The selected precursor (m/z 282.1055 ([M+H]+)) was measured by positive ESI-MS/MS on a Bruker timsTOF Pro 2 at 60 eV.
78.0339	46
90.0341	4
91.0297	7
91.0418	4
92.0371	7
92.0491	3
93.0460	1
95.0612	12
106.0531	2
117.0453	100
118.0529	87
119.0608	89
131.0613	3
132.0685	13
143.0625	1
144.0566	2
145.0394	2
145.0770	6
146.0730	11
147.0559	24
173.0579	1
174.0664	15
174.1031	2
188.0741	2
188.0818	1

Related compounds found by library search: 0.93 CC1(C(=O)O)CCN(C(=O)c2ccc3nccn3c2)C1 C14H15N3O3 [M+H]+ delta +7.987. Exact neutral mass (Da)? 281.0976. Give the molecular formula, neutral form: C13H13F2N3O2. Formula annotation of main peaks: 119.0608 C7H7N2+; 118.0529 C7H6N2+; 117.0453 C7H5N2+. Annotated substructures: amide, pyridine, morpholine, imidazole. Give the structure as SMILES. O=C(c1ccc2nccn2c1)N1CCOC(C(F)F)C1.
